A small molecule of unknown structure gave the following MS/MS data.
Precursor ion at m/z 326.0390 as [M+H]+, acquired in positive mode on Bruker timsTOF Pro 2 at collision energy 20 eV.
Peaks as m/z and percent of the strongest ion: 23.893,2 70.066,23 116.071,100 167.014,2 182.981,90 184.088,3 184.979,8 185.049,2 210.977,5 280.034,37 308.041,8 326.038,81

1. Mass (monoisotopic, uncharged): 325.0314
2. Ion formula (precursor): C14H17BrNO3+
3. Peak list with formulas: 280.034 C13H15BrNO+; 182.981 C8H8Br+; 116.071 C5H10NO2+
4. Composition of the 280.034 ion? C13H15BrNO+
5. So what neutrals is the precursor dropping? CH2O2 (formic acid (or H2O + CO)) to 280.034
6. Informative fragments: 70.066 = pyrrolinium (proline/pyrrolidine immonium)
7. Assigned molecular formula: C14H16BrNO3
8. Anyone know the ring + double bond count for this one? 7
9. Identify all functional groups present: carboxylic acid, amide, benzene ring, pyrrolidine, aryl bromide
10. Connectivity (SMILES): O=C(O)C1CCCN1C(=O)CCc1ccccc1Br
